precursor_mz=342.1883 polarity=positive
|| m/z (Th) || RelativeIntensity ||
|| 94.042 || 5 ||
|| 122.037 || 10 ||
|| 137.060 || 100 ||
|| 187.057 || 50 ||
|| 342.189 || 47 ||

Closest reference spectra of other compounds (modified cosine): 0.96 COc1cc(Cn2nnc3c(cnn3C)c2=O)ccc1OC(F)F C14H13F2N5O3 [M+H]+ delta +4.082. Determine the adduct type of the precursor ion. [M+H]+. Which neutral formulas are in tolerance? C13H23N7O4 (-0.4 ppm), C21H27NOS (-0.9 ppm), C18H25F2NO3 (+2.3 ppm), C9H27N9OS2 (+8.9 ppm), C13H24ClN9 (-9.7 ppm); 32 CHNOPSFCl formulas within 10 ppm. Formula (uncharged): C18H25F2NO3. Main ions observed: 187.057 C9H9F2O2+, 137.060 C8H9O2+, 122.037 C7H6O2+, 94.042 C6H6O+. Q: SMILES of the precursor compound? COc1cc(CN2CCOC3(CCCCC3)C2)ccc1OC(F)F. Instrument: Bruker timsTOF Pro 2. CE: stepped 20/40/60 eV. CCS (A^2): 182.2.
